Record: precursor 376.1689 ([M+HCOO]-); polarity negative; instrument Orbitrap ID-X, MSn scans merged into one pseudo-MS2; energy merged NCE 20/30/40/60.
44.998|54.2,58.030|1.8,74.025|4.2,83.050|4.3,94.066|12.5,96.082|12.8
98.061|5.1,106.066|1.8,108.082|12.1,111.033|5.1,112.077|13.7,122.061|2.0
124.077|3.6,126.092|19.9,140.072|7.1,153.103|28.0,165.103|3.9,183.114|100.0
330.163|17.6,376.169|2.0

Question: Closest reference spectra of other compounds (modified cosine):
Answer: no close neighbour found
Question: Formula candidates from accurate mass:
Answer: C15H23F2N3O3 (-0.2 ppm), C12H28Cl2FN5 (+0.4 ppm), C20H26ClNO (+1.2 ppm); 17 CHNOPSFCl formulas within 5 ppm
Question: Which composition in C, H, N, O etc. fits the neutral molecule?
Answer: C15H23F2N3O3
Question: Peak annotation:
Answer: 330.163 C15H22F2N3O3-, 183.114 C9H15N2O2-, 153.103 C8H13N2O-, 126.092 C7H12NO-, 112.077 C6H10NO-, 108.082 C7H10N-, 96.082 C6H10N-, 94.066 C6H8N-
Question: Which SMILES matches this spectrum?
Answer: CNC(=O)C12CCOCC1CN(C(=O)NC1CCC(F)(F)C1)C2
